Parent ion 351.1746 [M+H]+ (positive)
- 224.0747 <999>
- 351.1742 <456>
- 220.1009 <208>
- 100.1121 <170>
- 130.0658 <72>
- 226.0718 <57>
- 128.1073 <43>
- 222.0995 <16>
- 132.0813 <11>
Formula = C18H26N2O3S
Smiles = CCS(=O)(=O)N1Cc2ccccc2CC1C(=O)N1CCCC(C)C1
Instrument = Bruker timsTOF Pro 2
Collision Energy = 20 eV
Ccs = 178.0
